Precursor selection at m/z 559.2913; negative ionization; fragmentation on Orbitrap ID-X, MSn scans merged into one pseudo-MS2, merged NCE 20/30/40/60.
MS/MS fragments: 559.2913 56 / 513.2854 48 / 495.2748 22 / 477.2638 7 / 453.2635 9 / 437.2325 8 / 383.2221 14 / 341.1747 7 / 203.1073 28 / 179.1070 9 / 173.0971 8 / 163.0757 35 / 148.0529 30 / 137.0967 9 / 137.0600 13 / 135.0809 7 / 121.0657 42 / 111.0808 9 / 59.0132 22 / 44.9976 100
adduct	[M+HCOO]-
formula	C30H42O7
groups	ketone; alcohol; steroid-type tetracycle
smiles	CC(C)(O)C=CC(=O)C(C)(O)C1C(O)CC2(C)C3CC=C4C(C=C(O)C(=O)C4(C)C)C3(C)C(=O)CC12C
name	Cucurbitacin I
